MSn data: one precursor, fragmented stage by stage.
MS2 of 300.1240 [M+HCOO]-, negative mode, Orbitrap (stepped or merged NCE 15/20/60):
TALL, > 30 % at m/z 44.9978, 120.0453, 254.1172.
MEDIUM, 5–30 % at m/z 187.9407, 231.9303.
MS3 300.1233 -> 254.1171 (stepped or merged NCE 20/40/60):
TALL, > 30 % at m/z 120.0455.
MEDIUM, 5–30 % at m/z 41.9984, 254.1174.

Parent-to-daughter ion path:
C17H18NO4- -(CH2O2)-> C16H16NO2-
{"formula": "C16H17NO2", "class": "Benzenoids > Benzene and substituted derivatives > Phenethylamines", "smiles": "c1ccc(C(=O)NC(CO)Cc2ccccc2)cc1", "name": "N-benzoylphenylalaninol"}
